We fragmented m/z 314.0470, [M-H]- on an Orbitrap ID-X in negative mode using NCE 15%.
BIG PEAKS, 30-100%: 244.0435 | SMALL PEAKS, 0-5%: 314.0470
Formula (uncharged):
C14H12F3NO2S
Tentative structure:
c1(C(O)(CNC(=O)c2ccsc2)C(F)(F)F)ccccc1
